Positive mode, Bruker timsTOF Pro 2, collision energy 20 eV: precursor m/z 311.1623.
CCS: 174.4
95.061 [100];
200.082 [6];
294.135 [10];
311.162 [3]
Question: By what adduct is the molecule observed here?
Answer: [M+H]+
Question: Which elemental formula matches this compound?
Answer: C16H18N6O
Question: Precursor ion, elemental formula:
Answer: C16H19N6O+
Question: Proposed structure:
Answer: Cc1cnn(-c2ccc(C(N)=O)cc2NCc2ccnn2C)c1
Question: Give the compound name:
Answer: 4-(4-methyl-1H-pyrazol-1-yl)-3-{[(1-methyl-1H-pyrazol-5-yl)methyl]amino}benzamide
